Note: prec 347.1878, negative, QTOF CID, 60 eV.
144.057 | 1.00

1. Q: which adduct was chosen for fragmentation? [M-H]-
2. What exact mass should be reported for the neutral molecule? 348.1950
3. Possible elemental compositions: C21H24N4O (+0.2 ppm), C15H29ClF4N2 (-1.3 ppm), C13H28N6O3S (+2.1 ppm), C14H21FN10 (+4.6 ppm), C15H26F2N4O3 (-6.4 ppm); 35 CHNOPSFCl formulas within 10 ppm
4. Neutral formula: C21H24N4O
5. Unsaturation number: 12
6. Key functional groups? amide; benzene ring
7. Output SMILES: CC(C)(C)C(NC(=O)Cn1cnc(-c2ccccc2)n1)c1ccccc1
